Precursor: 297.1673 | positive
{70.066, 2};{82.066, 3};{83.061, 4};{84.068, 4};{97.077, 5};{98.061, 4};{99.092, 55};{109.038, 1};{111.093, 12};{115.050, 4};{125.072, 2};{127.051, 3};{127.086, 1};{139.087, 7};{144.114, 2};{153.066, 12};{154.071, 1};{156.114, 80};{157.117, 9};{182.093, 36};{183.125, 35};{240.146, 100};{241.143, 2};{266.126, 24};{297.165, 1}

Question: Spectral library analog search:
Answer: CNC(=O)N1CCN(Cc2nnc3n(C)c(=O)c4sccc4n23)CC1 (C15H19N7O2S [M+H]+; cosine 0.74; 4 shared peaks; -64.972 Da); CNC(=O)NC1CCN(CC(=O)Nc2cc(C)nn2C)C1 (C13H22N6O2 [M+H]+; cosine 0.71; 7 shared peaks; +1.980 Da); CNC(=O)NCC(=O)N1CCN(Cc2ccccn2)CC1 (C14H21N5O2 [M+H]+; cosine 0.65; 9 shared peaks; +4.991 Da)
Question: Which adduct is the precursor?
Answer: [M+H]+
Question: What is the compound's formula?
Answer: C12H20N6O3
Question: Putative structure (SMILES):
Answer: CNC(=O)NCC(=O)N1CCN(Cc2noc(C)n2)CC1
Question: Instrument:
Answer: Bruker timsTOF Pro 2
Question: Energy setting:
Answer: 20/40/60 eV combined
Question: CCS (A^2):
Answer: 163.0
